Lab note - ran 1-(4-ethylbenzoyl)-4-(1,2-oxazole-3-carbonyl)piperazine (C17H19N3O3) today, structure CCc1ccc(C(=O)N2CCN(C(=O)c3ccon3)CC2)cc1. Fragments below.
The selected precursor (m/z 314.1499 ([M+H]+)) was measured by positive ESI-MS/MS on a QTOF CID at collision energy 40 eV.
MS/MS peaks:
77.0395 , 5 "C6H5+"
79.0554 , 8 "C6H7+"
103.0550 , 8 "C8H7+"
105.0706 , 30 "C8H9+"
133.0653 , 100 "C9H9O+"
